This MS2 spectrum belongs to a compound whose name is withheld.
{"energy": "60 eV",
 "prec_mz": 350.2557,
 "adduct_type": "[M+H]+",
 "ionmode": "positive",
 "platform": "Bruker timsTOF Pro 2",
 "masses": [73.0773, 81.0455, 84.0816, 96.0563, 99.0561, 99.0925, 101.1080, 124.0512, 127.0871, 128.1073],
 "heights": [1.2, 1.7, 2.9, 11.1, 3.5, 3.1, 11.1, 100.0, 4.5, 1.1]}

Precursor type [M+H]+; M(neutral) = 350.2557 - 1.0073 = 349.2484 Da.
12 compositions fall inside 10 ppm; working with C18H31N5O2 (+1.9 ppm; RDBE 6).
The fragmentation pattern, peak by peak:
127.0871 C6H11N2O+, loss of C12H21N3O
124.0512 C5H6N3O+, loss of C13H26N2O
101.1080 C5H13N2+, loss of C13H19N3O2
99.0925 C5H11N2+, loss of C13H21N3O2
99.0561 C4H7N2O+, loss of C14H25N3O
96.0563 C4H6N3+, loss of C14H26N2O2
Observed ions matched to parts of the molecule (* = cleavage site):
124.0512 *C(=O)Nc1cc(C)n(*)n1
101.1080 *N1CCCN(*)CC1
99.0925 *N1CCCN(*)CC1
96.0563 *Nc1cc(C)n(*)n1
Identified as CCC(C)n1nc(NC(=O)N2CCCN(C(=O)C(C)C)CC2)cc1C (molecular formula C18H31N5O2).
